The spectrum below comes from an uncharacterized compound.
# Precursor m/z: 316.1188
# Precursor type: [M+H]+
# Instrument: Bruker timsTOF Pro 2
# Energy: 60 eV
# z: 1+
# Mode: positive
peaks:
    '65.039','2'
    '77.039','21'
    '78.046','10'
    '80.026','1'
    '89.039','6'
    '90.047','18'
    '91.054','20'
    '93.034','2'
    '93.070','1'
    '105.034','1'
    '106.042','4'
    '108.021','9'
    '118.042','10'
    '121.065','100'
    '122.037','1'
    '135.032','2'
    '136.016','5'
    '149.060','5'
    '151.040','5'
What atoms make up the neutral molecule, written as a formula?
C17H17NO5
Putative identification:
methyl 4-{[(2-hydroxy-3-methoxyphenyl)formamido]methyl}benzoate
Output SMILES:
COC(=O)c1ccc(CNC(=O)c2cccc(OC)c2O)cc1
